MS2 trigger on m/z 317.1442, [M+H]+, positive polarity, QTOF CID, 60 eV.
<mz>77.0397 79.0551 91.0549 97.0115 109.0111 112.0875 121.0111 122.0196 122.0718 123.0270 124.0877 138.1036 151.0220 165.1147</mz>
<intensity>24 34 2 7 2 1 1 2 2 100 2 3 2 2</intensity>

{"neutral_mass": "316.1358", "formula": "C16H20N4OS", "smiles": "CC(C)c1nnc2n1CCN(C(=O)c1sccc1C1CC1)C2"}
